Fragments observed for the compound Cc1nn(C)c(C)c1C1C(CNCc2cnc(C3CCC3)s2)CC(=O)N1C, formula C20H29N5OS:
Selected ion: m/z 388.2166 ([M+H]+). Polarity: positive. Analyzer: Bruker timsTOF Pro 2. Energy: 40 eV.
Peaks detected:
119.0734 20 C8H9N+
124.0220 29 C6H6NS+
135.0268 27 C8H7S+
149.1079 36 C9H13N2+
152.0533 68 C8H10NS+
153.0506 21
181.0797 24 C9H13N2S+
208.1449 100 C11H18N3O+
Ion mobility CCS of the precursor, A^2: 193.6
